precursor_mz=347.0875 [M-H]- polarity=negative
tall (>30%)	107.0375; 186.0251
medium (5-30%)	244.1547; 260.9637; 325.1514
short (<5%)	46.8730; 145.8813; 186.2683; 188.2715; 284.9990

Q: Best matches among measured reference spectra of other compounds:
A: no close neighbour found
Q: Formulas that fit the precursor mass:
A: C17H17FN2O3S (+1.1 ppm), C14H18F2N2O4S (-2.2 ppm), C16H16N2O7 (-2.8 ppm), C12H12N8O5 (+4.9 ppm), C9H22ClN4O6P (-5.1 ppm); 109 CHNOPSFCl formulas within 10 ppm
Q: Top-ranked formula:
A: C17H17FN2O3S
Q: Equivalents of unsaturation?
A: 10
Q: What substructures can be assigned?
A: methoxy; sulfonamide; benzene ring; indole; aryl fluoride
Q: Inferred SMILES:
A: COc1ccccc1S(=O)(=O)NCCc1c[nH]c2ccc(F)cc12
Q: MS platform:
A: Bruker timsTOF Pro 2
Q: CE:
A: 40 eV
Q: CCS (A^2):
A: 190.5
